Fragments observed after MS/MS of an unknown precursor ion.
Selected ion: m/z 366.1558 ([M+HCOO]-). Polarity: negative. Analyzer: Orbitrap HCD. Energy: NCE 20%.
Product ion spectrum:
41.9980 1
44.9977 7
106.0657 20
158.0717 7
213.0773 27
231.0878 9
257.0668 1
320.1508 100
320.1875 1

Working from [M+HCOO]-: M = 366.1558 - 44.9982 = 321.1576 Da.
5 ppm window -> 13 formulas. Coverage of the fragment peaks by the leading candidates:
C18H27NS2 -2.8 ppm, 95%
C14H24FNO6 -3.6 ppm, 95%
C18H19N5O -4.2 ppm, 99%
C18H19N5O accounts for m/z 158.0717 as C9H8N3-, something the runner-up C18H27NS2 cannot do.
We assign C18H19N5O, which fits the MS/MS peaks best (-4.2 ppm; RDBE = 12).
Breaking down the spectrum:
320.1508 C18H18N5O-, loss of formic acid from the adduct (CH2O2)
213.0773 C11H9N4O-, loss of C8H11NO2
158.0717 C9H8N3-, loss of C10H12N2O3
106.0657 C7H8N-, loss of C12H12N4O3
Give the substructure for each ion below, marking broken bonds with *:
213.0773 *C(=O)NCc1cc(-c2ccncc2)nn1C
158.0717 *c1cc(-c2ccncc2)nn1C
106.0657 *Nc1ccccc1C
Final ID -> Cc1ccccc1NC(=O)NCc1cc(-c2ccncc2)nn1C | C18H19N5O
